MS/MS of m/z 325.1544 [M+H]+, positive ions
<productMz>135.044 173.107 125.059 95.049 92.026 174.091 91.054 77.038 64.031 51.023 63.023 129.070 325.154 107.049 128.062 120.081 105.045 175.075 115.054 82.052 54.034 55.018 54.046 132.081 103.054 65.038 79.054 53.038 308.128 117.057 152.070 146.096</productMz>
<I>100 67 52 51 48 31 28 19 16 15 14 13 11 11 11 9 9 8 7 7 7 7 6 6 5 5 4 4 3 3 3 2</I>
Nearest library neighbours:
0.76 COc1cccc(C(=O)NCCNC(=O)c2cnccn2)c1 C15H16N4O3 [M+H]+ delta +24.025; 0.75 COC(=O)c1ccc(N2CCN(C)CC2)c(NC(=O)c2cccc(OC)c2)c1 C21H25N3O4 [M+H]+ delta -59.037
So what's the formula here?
C19H20N2O3
Q: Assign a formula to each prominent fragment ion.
174.091 C11H12NO+, 173.107 C11H13N2+, 135.044 C8H7O2+, 95.049 C6H7O+, 92.026 C6H4O+, 91.054 C7H7+, 77.038 C6H5+, 64.031 C5H4+
Suggested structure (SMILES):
COc1cccc(C(=O)NC2CCC(=O)NC2c2ccccc2)c1
MS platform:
Orbitrap ID-X, MSn scans merged into one pseudo-MS2
Collision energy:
NCE 20/30/40/60 merged
